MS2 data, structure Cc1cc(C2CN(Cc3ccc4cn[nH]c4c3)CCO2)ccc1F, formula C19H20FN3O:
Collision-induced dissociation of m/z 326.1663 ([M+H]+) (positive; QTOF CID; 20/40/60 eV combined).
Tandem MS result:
| m/z | intensità | assegnazione |
| :--- | :--- | :--- |
| 77.0389 | 0.07 | C6H5+ |
| 103.0549 | 0.04 |  |
| 104.0508 | 0.04 |  |
| 131.0612 | 1.00 |  |
| 196.1143 | 0.09 | C11H15FNO+ |
| 253.1143 | 0.02 |  |
| 326.1668 | 0.26 | C19H21FN3O+ |
